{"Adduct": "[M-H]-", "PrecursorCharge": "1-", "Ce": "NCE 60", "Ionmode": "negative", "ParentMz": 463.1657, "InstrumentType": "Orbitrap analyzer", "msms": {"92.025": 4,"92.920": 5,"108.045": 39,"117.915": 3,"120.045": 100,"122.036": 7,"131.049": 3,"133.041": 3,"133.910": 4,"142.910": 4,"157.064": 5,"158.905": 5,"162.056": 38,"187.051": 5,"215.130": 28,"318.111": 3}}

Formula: C24H25ClN6O2
Smiles: C(=O)(C=C)Nc1cccc(Oc2nc(Nc3ccc(N4CCN(C)CC4)cc3)ncc2Cl)c1
